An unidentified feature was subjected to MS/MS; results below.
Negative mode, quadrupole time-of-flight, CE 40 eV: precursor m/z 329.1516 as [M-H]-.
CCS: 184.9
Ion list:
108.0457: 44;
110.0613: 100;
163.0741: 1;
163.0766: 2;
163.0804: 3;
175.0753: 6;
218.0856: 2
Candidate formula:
C18H22N2O4
Compound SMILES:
c1ccc(CC(CNC(=O)C2(C#N)CCOCC2)C(=O)O)cc1C
Common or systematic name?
3-[(4-cyanooxan-4-yl)formamido]-2-[(3-methylphenyl)methyl]propanoic acid
